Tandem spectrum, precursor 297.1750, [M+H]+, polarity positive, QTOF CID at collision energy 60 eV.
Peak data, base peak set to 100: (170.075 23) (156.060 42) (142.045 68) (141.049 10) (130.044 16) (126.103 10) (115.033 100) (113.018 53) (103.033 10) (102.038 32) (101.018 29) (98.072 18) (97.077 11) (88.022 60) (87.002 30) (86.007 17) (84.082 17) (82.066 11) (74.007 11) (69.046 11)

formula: C14H24N4OS
groups: amide; aniline nitrogen
smiles: CCCCC(=O)N1CCCN(c2nc(CC)ns2)CC1
